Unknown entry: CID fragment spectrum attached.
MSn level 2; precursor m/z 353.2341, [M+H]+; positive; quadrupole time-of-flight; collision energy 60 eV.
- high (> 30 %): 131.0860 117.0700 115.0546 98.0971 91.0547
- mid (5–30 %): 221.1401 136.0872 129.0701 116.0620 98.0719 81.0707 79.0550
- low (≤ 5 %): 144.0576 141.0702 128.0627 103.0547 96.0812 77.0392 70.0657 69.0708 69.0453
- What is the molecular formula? C21H28N4O
- SMILES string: Cc1nc(C)n(CC2CCCN(C(=O)CC3CC3c3ccccc3)C2)n1
